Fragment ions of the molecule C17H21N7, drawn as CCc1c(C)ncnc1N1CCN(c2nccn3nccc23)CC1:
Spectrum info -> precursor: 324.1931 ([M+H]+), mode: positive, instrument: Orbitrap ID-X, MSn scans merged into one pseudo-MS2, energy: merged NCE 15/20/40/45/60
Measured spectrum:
abundant [above 30% of base peak]: m/z 164.1181 [C9H14N3+] / 187.0977 [C10H11N4+] / 324.1930 [C17H22N7+]
less abundant [5-30%]: m/z 134.0711 [C7H8N3+] / 136.0504 / 148.0869 [C8H10N3+] / 149.0947 [C8H11N3+] / 161.0821 [C8H9N4+]
low abundance [below 5%]: m/z 64.0181 [C4H2N+] / 82.0286 / 118.0398 [C6H4N3+] / 132.0555 [C7H6N3+] / 159.0664 [C8H7N4+] / 160.0869 [C9H10N3+] / 172.0743 [C9H8N4+]
